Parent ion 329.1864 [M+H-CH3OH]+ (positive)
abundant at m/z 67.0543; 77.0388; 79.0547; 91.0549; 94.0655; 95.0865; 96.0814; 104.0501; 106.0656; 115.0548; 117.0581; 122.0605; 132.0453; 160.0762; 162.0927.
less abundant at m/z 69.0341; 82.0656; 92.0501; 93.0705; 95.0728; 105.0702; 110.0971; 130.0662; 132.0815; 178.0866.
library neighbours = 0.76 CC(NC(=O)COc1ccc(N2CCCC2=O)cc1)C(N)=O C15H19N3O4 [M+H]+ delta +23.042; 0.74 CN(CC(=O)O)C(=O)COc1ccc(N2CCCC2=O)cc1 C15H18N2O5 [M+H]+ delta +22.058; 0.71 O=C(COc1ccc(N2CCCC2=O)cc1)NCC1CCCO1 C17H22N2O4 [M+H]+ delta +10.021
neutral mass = 360.2049
formula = C20H28N2O4
precursor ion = C19H25N2O3+
smiles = C1(OC)C(C)C(NC(=O)COc2ccc(N3CCCC3=O)cc2)C1(C)C
name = N-(3-methoxy-2,2,4-trimethylcyclobutyl)-2-[4-(2-oxopyrrolidin-1-yl)phenoxy]acetamide
instrument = Bruker timsTOF Pro 2
collision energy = 60 eV
ccs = 189.4
